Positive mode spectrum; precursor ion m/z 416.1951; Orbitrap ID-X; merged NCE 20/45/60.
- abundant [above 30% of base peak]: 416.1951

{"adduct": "[M+Na]+", "formula": "C23H27N3O3", "rdbe": "12"}
